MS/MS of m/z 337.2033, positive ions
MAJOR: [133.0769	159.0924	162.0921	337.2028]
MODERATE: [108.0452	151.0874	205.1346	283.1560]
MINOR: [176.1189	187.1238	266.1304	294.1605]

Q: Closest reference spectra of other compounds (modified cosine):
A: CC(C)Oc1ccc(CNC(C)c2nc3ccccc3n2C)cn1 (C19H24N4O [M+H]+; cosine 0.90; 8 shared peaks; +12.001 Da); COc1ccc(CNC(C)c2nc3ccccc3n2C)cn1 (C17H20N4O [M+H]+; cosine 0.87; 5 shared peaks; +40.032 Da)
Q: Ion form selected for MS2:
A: [M+H]+
Q: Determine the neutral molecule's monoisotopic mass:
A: 336.1950
Q: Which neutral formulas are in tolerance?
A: C17H33FOS2 (+1.0 ppm), C19H29ClN2O (-2.4 ppm), C20H24N4O (+3.0 ppm); 24 CHNOPSFCl formulas within 10 ppm
Q: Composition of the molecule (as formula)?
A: C20H24N4O
Q: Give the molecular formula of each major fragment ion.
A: 205.1346 C12H17N2O+, 162.0921 C10H12NO+, 159.0924 C10H11N2+, 133.0769 C8H9N2+, 108.0452 C6H6NO+
Q: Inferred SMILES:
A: C(Oc1ccc(CNC(C)c2nc3ccccc3n2C)cn1)C1CC1
Q: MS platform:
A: Bruker timsTOF Pro 2
Q: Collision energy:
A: 20 eV
Q: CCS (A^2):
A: 177.9
